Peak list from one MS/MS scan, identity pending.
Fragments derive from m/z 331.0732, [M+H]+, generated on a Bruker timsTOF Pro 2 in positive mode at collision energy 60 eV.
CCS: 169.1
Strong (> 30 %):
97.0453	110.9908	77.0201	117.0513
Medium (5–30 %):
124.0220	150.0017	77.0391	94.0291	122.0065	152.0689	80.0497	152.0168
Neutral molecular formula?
C14H13F3N2O2S
Tentative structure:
O=C(c1cnc(-c2ccco2)s1)N1CCCC(C(F)(F)F)C1
Molecule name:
1-[2-(furan-2-yl)-1,3-thiazole-5-carbonyl]-3-(trifluoromethyl)piperidine
